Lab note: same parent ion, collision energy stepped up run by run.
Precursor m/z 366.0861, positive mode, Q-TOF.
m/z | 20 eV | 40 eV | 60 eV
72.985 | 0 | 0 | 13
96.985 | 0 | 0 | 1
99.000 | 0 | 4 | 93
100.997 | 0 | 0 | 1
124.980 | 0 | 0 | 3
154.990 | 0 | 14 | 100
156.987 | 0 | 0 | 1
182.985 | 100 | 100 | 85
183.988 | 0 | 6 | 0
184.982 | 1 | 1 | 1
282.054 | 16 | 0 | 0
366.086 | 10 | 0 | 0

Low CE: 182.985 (C8H4ClO3+) most intense. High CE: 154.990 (C7H4ClO2+) most intense.
adduct	[M+H]+
formula	C16H16ClN3O5
smiles	COC1CC(c2nnc(C)o2)N(C(=O)c2cc(Cl)c3c(c2)OCO3)C1
